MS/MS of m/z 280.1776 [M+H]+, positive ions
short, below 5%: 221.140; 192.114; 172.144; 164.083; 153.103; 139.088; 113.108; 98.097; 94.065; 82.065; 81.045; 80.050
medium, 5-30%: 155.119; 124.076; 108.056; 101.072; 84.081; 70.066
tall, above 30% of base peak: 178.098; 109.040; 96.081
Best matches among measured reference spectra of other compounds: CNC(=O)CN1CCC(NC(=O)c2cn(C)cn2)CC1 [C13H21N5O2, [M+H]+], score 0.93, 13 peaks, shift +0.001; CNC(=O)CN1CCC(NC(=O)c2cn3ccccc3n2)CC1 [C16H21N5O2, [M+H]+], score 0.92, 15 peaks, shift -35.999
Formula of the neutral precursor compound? C13H21N5O2
Key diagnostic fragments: 84.081 = tetrahydropyridinium (piperidine type)
Present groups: amide; tertiary amine; piperidine; imidazole
Identify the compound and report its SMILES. C1CN(CC(=O)NC)CCC1NC(=O)c1c[nH]c(C)n1
So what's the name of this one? 2-methyl-N-{1-[(methylcarbamoyl)methyl]piperidin-4-yl}-1H-imidazole-4-carboxamide
Which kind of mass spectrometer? Bruker timsTOF Pro 2
Which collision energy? 40 eV
CCS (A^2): 168.9
